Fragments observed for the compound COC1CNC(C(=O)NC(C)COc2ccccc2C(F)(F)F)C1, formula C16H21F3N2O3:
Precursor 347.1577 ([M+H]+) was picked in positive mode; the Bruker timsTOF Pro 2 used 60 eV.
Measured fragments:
{"msms": [[180.082,7,"C10H11FNO+"],[160.076,6,"C10H10NO+"],[143.031,5,"C7H5F2O+"],[133.064,2,"C9H9O+"],[132.082,2],[120.045,3],[115.055,5],[105.070,3,"C8H9+"],[100.076,20,"C5H10NO+"],[86.060,2,"C4H8NO+"],[68.050,100,"C4H6N+"]]}
